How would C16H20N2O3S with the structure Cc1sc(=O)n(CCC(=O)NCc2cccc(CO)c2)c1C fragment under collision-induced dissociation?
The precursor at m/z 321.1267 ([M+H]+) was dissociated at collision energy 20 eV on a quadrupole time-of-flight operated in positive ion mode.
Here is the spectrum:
303.116:999
184.043:906
182.027:603
105.070:432
176.108:237
226.122:161
244.081:150
174.091:111
286.088:108
121.065:87
232.080:71
305.108:63
243.150:57
142.031:49
232.087:36
130.030:34
Ion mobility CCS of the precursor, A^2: 175.0
